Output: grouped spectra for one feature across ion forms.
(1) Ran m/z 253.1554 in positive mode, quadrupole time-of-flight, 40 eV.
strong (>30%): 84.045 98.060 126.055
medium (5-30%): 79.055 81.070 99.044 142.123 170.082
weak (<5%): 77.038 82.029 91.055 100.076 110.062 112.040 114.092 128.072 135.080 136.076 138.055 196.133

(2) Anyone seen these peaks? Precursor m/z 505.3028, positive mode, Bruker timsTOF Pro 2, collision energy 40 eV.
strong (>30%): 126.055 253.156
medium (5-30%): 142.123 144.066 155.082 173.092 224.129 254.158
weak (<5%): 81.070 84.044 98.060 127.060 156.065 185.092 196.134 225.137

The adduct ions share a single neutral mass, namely 252.1481 from 253.1554 as [M+H]+, 252.1478 from 505.3028 as [2M+H]+.
1. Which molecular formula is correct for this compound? C13H20N2O3
2. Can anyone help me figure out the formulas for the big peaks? from the [2M+H]+ precursor, 253.156 C13H21N2O3+, 224.129 C12H18NO3+, 155.082 C7H11N2O2+, 144.066 C6H10NO3+, 126.055 C6H8NO2+
3. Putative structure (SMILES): C1(C(=O)N2CCOCC2C2CCC2)CNC(=O)C1
